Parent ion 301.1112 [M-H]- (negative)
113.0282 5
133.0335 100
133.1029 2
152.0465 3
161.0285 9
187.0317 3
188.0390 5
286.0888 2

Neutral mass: 302.1179. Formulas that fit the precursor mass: C15H15FN4O2 (+1.9 ppm), C10H16ClFN8 (+4.7 ppm), C11H23FO6S (-4.8 ppm); 42 CHNOPSFCl formulas within 10 ppm. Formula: C15H15FN4O2. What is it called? 4-fluoro-N-(5-methoxy-1,3-dimethyl-1H-pyrazol-4-yl)-1H-indole-2-carboxamide. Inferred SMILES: COc1c(NC(=O)c2cc3c(F)cccc3[nH]2)c(C)nn1C. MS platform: Bruker timsTOF Pro 2. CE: 40 eV. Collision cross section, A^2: 173.7.
